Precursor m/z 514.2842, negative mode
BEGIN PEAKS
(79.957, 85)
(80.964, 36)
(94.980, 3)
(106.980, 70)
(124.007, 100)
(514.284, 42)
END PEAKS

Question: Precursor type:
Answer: [M-H]-
Question: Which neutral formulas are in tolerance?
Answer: C26H45NO7S (-0.4 ppm), C28H34FN9 (-1.2 ppm), C24H42ClF4N3O2 (+2.5 ppm); 72 CHNOPSFCl formulas within 5 ppm
Question: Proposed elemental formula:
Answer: C26H45NO7S
Question: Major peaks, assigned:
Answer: 124.007 C2H6NO3S-, 106.980 C2H3O3S-, 94.980 CH3O3S-, 80.964 HO3S-, 79.957 O3S-
Question: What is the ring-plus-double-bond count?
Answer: 5
Question: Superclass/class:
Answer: Lipids and lipid-like molecules / Steroids and steroid derivatives
Question: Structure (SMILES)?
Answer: CC(CCC(=O)NCCS(=O)(=O)O)C1CCC2C3C(O)CC4CC(O)CCC4(C)C3CC(O)C12C
Question: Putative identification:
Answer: Taurocholic acid
Question: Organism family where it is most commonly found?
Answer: Hominidae
Question: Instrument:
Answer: Orbitrap ID-X
Question: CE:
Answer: NCE 75%
